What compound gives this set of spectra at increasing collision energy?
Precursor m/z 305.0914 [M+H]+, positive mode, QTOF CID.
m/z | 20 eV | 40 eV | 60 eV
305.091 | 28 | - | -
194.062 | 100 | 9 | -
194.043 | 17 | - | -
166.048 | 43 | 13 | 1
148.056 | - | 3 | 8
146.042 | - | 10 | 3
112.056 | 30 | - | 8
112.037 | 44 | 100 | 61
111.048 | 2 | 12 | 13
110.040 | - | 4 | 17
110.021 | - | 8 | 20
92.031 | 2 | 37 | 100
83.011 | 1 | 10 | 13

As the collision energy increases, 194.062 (C10H9FNO2+) gives way to 92.031 (C3H4F2N+) as the dominant ion.
What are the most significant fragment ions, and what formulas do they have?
194.062 C10H9FNO2+, 194.043 C7H7F3NO2+, 166.048 C6H7F3NO+, 146.042 C6H6F2NO+, 112.056 C6H7FN+, 112.037 C3H5F3N+, 111.048 C6H6FN+, 110.040 C6H5FN+
So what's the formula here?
C13H12F4N2O2
Which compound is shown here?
N-(2-fluorophenyl)-5-oxo-1-(2,2,2-trifluoroethyl)pyrrolidine-3-carboxamide
Please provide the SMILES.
O=C(Nc1ccccc1F)C1CC(=O)N(CC(F)(F)F)C1
